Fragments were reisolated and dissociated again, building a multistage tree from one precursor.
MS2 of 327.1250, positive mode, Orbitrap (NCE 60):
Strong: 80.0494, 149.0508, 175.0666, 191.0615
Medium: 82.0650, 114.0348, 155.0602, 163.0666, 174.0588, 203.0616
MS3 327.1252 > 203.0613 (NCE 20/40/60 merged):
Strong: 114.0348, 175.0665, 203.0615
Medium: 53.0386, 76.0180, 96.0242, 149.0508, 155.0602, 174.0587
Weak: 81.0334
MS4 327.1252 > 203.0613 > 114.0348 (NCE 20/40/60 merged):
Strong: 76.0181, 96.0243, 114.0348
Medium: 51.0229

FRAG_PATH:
C17H16FN4O2+ -(C6H8N2O)-> C11H8FN2O+
{"adduct": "[M+H]+", "formula": "C17H15FN4O2", "smiles": "O=C(Cn1cccc1)N1CCc2nc3ccc(F)cn3c(=O)c2C1"}
